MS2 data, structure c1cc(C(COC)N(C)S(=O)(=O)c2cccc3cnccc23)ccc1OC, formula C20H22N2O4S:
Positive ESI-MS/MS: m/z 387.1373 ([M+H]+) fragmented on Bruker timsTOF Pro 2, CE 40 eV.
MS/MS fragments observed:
129.058 276 C9H7N+
130.065 87 C9H8N+
135.081 26 C9H11O+
145.053 26
146.061 131 C9H8NO+
165.092 37 C10H13O2+
194.028 48 C9H8NO2S+
223.054 999
